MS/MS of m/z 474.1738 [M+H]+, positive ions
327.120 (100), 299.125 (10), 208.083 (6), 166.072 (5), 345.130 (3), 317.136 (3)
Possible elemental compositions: C20H23N7O7 (+1.3 ppm), C15H29ClF5N5O2S (+3.1 ppm), C26H24FN5OS (-4.3 ppm), C20H23F4N5O4 (-4.4 ppm); 132 CHNOPSFCl formulas within 5 ppm. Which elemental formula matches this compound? C20H23N7O7. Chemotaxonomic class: Pterins and derivatives. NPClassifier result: Alkaloids / Pseudoalkaloids / pteridine alkaloids. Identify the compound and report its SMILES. n1c(N)[nH]c2c(c1=O)N(C=O)C(CNc1ccc(C(=O)NC(CCC(=O)O)C(=O)O)cc1)CN2. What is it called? Calcium levofolinate. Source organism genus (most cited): Homo. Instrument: Orbitrap ID-X. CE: 30% (normalized).
